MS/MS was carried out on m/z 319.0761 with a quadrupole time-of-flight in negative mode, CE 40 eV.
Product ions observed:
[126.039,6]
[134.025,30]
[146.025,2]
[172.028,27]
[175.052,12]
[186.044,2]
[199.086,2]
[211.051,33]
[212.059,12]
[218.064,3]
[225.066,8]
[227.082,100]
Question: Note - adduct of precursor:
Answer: [M-H]-
Question: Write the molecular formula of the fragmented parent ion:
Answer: C15H15N2O4S-
Question: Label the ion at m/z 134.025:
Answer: C7H4NO2-
Question: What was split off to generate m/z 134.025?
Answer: C8H11NO2S
Question: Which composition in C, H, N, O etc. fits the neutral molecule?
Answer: C15H16N2O4S
Question: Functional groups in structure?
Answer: carboxylic acid; amide; benzene ring; thiazole
Question: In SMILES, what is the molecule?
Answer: CC(C)c1nc(C(=O)Nc2cccc(OCC(=O)O)c2)cs1
